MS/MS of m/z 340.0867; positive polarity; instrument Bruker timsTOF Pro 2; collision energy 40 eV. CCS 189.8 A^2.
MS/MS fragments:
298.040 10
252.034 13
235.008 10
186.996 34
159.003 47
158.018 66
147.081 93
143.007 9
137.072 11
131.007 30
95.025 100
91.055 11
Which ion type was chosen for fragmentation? [M+H]+
MolecularFormula: C15H15ClFN3O3
Proposed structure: CCCn1cc(C(=O)NC(C(=O)O)c2ccc(Cl)c(F)c2)cn1
